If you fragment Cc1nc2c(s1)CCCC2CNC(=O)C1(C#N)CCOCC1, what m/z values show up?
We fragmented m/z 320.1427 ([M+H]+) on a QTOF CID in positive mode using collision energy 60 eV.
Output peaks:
strong (>30%): 91.055 97.011 [C5H5S+] 125.043 [C7H9S+] 152.054 [C8H10NS+] 166.069 [C9H12NS+]
medium (5-30%): 81.071 150.038 [C8H8NS+] 151.047 [C8H9NS+]
